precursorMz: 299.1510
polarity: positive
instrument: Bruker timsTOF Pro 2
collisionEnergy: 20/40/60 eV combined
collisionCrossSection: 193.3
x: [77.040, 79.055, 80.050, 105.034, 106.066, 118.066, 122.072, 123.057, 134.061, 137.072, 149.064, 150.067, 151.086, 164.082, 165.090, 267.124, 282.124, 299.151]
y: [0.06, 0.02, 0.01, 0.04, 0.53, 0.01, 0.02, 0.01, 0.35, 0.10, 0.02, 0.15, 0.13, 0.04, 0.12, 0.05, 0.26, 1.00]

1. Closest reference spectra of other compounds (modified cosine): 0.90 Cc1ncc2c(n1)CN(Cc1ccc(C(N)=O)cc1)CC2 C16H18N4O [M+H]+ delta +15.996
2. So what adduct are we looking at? [M+H]+
3. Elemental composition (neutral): C16H18N4O2
4. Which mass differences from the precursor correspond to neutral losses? H3N (ammonia) to 282.124
5. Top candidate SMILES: COc1cc2c(nn1)CCN(Cc1ccc(C(N)=O)cc1)C2
